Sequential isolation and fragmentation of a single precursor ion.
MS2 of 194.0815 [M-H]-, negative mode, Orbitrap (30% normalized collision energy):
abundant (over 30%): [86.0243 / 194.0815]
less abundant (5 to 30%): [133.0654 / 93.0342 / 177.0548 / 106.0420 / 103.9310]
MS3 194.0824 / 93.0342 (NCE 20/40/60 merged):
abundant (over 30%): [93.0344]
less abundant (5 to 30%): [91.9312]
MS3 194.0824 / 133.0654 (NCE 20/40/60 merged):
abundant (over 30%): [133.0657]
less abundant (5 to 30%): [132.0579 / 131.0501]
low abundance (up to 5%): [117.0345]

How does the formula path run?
C10H12NO3-, minus C4H7NO2 gives C6H5O-
C10H12NO3-, minus CH3NO2 gives C9H9O-
formula	C10H13NO3
class	Phenylpropanoic acids
smiles	CC(N)(Cc1ccc(O)cc1)C(=O)O
name	Metyrosine
